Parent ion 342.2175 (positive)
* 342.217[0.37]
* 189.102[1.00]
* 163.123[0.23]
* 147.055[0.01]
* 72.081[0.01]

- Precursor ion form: [M+H]+
- Exact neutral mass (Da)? 341.2103
- Formula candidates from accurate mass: C20H27N3O2 (-0.3 ppm), C10H25F2N9O2 (+0.9 ppm), C12H31N5O4S (+1.6 ppm), C15H30F3N3S (-3.0 ppm); 13 CHNOPSFCl formulas within 5 ppm
- What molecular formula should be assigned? C20H27N3O2
- Annotated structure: O=C(Nc1ccccc1N1CCCC1)NC1C2CCOC2C12CCC2
- Instrument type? Orbitrap ID-X
- Which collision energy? NCE 20%
